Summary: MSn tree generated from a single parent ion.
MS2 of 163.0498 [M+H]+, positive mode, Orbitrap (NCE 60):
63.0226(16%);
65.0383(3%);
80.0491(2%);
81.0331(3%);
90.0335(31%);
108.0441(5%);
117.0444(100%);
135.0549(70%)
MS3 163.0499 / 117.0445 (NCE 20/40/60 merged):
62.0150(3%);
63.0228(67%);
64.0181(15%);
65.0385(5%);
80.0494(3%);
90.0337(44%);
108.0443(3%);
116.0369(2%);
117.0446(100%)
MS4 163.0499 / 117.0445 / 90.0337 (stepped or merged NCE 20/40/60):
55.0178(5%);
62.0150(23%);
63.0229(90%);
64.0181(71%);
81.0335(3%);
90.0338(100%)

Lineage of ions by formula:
C8H7N2O2+, minus CH2O2 gives C7H5N2+, minus CHN gives C6H4N+
FORMULA	C8H6N2O2
SMILES	O=C(O)c1ccc2cc[nH]c2n1
